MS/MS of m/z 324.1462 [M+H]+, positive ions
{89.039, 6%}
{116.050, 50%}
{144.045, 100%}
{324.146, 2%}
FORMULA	C17H17N5O2
PRECURSOR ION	C17H18N5O2+
SMILES	Cn1cc(N2CCC(NC(=O)c3ccc4cc[nH]c4c3)C2=O)cn1
INSTRUMENT	Bruker timsTOF Pro 2
COLLISION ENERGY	20/40/60 eV combined
CCS	180.0
